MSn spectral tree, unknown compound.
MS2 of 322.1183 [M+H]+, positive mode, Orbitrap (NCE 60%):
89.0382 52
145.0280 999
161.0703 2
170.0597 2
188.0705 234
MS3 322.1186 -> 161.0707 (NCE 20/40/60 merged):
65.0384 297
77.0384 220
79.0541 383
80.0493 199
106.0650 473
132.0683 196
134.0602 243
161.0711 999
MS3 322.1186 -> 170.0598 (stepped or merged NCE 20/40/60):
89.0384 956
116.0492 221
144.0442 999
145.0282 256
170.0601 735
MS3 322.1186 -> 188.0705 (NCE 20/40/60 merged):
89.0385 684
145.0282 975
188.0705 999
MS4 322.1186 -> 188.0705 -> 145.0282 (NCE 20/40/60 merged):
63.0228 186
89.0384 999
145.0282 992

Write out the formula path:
C18H16N3O3+ -(C9H7NO2)-> C9H9N2O+
C18H16N3O3+ -(C7H8N2O2)-> C11H8NO+
C18H16N3O3+ -(C7H6N2O)-> C11H10NO2+ -(C2H5N)-> C9H5O2+
1. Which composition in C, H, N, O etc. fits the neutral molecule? C18H15N3O3
2. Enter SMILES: O=C(NCCn1cc(-c2ccco2)cn1)c1cc2ccccc2o1
